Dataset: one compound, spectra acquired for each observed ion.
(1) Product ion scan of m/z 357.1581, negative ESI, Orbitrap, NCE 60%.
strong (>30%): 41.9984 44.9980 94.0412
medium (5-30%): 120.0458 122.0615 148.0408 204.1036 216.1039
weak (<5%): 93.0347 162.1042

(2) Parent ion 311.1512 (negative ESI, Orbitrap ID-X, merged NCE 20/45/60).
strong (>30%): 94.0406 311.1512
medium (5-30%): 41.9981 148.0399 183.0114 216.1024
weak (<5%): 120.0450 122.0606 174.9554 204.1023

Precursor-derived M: 312.1599 from 357.1581 as [M+HCOO]-; 312.1585 from 311.1512 as [M-H]-.
FORMULA	C17H20N4O2
FRAGMENTS	from the [M-H]- precursor, 216.1024 C13H14NO2-; 148.0399 C8H6NO2-; 120.0450 C7H6NO-; 94.0406 C4H4N3-; 41.9981 CNO-
SMILES	O=C(NCc1cccc(O)c1)C1CCN(c2cnccn2)CC1
